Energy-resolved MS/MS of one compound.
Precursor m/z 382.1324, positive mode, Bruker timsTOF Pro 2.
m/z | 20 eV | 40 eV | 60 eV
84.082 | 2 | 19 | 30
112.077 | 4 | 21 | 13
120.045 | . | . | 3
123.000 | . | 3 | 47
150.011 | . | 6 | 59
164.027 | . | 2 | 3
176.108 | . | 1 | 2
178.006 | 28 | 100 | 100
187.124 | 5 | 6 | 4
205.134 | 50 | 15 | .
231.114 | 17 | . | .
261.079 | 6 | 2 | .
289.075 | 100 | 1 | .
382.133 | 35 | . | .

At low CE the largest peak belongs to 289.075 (C15H14ClN2O2+); by high CE, 178.006 (C9H5ClNO+) is largest.
So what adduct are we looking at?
[M+H]+
Which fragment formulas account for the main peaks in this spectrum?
289.075 C15H14ClN2O2+; 205.134 C12H17N2O+; 178.006 C9H5ClNO+; 150.011 C8H5ClN+; 112.077 C6H10NO+; 84.082 C5H10N+
Which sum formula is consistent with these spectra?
C21H20ClN3O2
Putative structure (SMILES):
O=C(Nc1ccccc1)C1CCCN(C(=O)c2cc3cc(Cl)ccc3[nH]2)C1
Can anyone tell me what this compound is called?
1-(5-chloro-1H-indole-2-carbonyl)-N-phenylpiperidine-3-carboxamide
